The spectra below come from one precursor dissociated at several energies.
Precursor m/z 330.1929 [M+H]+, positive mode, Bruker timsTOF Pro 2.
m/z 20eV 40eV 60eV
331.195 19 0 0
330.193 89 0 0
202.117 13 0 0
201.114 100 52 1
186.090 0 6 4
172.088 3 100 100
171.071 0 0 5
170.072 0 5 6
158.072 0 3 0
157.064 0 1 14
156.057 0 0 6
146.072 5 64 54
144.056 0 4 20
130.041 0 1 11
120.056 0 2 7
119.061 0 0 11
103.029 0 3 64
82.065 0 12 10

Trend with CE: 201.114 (C11H13N4+) dominant early, 172.088 (C10H10N3+) dominant late.
Which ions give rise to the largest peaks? 201.114 C11H13N4+; 172.088 C10H10N3+; 146.072 C8H8N3+; 144.056 C8H6N3+; 130.041 C7H4N3+; 119.061 C7H7N2+; 103.029 C6H3N2+; 82.065 C5H8N+. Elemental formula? C17H23N5O2. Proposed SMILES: N#Cc1ccnc(N2CCN(CCC(=O)N3CCOCC3)CC2)c1. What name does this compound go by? 2-{4-[3-(morpholin-4-yl)-3-oxopropyl]piperazin-1-yl}pyridine-4-carbonitrile.
